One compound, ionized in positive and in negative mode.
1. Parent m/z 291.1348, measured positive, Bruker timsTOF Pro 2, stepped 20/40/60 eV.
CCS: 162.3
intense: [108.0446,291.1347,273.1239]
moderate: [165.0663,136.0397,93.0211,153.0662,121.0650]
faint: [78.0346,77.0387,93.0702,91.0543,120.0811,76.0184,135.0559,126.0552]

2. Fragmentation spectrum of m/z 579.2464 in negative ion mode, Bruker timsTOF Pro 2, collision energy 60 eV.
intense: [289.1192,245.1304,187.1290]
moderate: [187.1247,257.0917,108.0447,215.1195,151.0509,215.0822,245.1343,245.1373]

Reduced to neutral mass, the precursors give 290.1275 from 291.1348 as [M+H]+, 290.1268 from 579.2464 as [2M-H]-.
Q: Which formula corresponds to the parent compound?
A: C15H18N2O4
Q: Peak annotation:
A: from the [2M-H]- precursor, 289.1192 C15H17N2O4-, 257.0917 C14H13N2O3-, 245.1304 C14H17N2O2-, 187.1247 C12H15N2-, 108.0447 C6H6NO-
Q: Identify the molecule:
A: 6-(4-methoxypyridine-2-carbonyl)-6-azaspiro[2.5]octane-1-carboxylic acid
Q: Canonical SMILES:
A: COc1ccnc(C(=O)N2CCC3(CC2)CC3C(=O)O)c1
